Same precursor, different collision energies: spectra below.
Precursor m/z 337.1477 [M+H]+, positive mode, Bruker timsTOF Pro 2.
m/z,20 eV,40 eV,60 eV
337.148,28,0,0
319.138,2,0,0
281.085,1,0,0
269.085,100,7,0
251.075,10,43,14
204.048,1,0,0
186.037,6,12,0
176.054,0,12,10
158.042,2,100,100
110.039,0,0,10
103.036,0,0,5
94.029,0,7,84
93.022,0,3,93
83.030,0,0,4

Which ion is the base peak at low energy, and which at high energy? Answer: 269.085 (C11H11F2N4O2+) and 158.042 (C7H6F2NO+), respectively.
Write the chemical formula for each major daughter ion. 269.085 C11H11F2N4O2+; 251.075 C11H9F2N4O+; 186.037 C8H6F2NO2+; 158.042 C7H6F2NO+; 110.039 C6H5FN+. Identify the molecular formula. C16H18F2N4O2. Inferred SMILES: CC(C1CC1)n1cc(NC(=O)c2cccc(OCC(F)F)n2)cn1.
